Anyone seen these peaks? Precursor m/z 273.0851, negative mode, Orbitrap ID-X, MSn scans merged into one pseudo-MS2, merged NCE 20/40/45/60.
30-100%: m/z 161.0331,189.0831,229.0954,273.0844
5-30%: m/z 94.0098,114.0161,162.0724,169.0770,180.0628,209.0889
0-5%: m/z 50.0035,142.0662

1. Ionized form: [M-H]-
2. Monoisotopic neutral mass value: 274.0929
3. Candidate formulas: C10H18N4OS2 (+0.6 ppm), C10H10N8O2 (-1.1 ppm), C12H13F3N2O2 (-2.0 ppm), C7H19N2O7P (-2.2 ppm), C8H20FN2O3PS (+2.7 ppm); 15 CHNOPSFCl formulas within 5 ppm
4. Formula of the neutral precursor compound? C12H13F3N2O2
5. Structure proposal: O=C(O)C1CCN(c2ccc(C(F)(F)F)cn2)CC1
